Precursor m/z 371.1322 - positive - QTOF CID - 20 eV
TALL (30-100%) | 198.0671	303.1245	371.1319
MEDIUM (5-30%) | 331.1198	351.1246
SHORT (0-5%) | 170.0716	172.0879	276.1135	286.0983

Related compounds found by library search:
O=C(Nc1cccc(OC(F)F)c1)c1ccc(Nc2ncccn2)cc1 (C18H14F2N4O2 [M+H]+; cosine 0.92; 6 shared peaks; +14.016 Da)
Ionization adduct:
[M+H]+
Candidate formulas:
C10H18F3N8O2P (+1.8 ppm), C19H16F2N4O2 (+2.1 ppm), C16H23ClN4O2S (+5.1 ppm); 119 CHNOPSFCl formulas within 10 ppm
What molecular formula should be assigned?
C19H16F2N4O2
Major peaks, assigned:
351.1246 C19H16FN4O2+, 331.1198 C19H15N4O2+, 303.1245 C18H15N4O+
Enter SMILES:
Cc1ccc(NC(=O)c2cccc(Nc3ncccn3)c2)cc1OC(F)F
What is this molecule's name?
N-[3-(difluoromethoxy)-4-methylphenyl]-3-[(pyrimidin-2-yl)amino]benzamide
